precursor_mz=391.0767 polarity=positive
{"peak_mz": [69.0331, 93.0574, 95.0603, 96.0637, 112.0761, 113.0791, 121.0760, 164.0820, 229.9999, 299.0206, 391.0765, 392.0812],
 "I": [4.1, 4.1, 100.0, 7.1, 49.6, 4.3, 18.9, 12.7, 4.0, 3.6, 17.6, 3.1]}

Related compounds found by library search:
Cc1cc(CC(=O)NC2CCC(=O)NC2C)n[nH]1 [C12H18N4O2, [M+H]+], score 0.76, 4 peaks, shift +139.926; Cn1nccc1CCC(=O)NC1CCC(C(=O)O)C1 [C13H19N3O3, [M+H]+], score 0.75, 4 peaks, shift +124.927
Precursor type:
[M+H]+
Formula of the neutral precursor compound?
C17H19BrN4O2
Elemental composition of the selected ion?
C17H20BrN4O2+
Present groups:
amide, pyridine, aryl bromide
Translate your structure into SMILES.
O=C(NCCNc1ccncc1)C1CCOC1c1cncc(Br)c1
Instrument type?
Bruker timsTOF Pro 2
CE:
40 eV
CCS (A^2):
183.8
